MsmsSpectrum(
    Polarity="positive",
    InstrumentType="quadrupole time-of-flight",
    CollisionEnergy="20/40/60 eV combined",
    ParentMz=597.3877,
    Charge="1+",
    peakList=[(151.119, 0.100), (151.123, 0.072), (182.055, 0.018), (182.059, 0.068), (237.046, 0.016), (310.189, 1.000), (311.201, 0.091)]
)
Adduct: [2M+Na]+
Formula: C17H25N3O
Groups: tertiary amine; urea; benzene ring; piperidine
Smiles: CN(C)C1CCCN(C(=O)NC2CCc3ccccc32)C1
Name: N-(2,3-dihydro-1H-inden-1-yl)-3-(dimethylamino)piperidine-1-carboxamide
